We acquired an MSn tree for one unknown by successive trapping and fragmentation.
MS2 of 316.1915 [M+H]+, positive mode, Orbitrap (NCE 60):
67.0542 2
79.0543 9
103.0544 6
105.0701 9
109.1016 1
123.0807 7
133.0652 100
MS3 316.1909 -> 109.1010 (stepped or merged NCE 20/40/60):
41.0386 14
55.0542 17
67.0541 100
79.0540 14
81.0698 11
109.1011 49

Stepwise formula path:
C19H26NO3+ -(C11H13NO3)-> C8H13+
{"formula": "C19H25NO3", "smiles": "CCc1ccc(C(=O)OCC(=O)NCCC2=CCCCC2)cc1"}
